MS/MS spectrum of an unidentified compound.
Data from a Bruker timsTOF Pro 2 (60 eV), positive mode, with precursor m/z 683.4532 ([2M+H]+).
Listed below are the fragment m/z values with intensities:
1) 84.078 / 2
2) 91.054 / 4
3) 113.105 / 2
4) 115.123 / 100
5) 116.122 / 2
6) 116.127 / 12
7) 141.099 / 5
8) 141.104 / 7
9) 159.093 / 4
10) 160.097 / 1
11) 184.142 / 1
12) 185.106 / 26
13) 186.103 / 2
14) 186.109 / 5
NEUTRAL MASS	341.2216
PRECURSOR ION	C38H55N10O2+
FRAGMENTS	141.104 C7H13N2O+, 115.123 C6H15N2+, 91.054 C7H7+
DIAGNOSTIC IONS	91.054 = benzyl/tropylium
FORMULA	C19H27N5O
RDBE	9
GROUPS	tertiary amine, urea, benzene ring, piperazine, pyrazole
SMILES	CCN1CCN(C(=O)NC(C)c2cnn(Cc3ccccc3)c2)CC1
